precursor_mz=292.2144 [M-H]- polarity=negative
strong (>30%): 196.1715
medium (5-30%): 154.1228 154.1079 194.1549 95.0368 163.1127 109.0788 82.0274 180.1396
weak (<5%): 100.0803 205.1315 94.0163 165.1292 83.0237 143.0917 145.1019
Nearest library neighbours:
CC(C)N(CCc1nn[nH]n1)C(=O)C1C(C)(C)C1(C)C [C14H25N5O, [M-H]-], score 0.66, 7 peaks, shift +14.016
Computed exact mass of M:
293.2216
Candidate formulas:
C15H27N5O (+0.4 ppm), C13H32N3O2P (-5.2 ppm), C14H32ClN3O (-5.8 ppm); 6 CHNOPSFCl formulas within 10 ppm
MolecularFormula:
C15H27N5O
What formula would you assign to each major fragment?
196.1715 C12H22NO-, 194.1549 C12H20NO-, 180.1396 C11H18NO-, 165.1292 C11H17O-, 163.1127 C11H15O-, 154.1228 C9H16NO-, 154.1079 C6H12N5-, 95.0368 C3H3N4-
What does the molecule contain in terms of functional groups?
amide, long alkyl chain
Compound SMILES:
CC(C)N(CCc1nn[nH]n1)C(=O)C1CCCCCCC1
Which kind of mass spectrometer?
Bruker timsTOF Pro 2
Energy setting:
60 eV
CCS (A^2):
176.6
